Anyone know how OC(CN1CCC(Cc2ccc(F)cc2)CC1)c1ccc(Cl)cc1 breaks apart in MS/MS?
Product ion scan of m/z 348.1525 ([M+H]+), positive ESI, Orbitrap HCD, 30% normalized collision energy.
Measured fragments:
m/z       Rel. Int. assignment
=============================
109.0450  21        C7H6F+
139.0312  107       C8H8Cl+
168.0579  30        C9H11ClN+
330.1425  1000      C20H22ClFN+
348.1531  83        C20H24ClFNO+
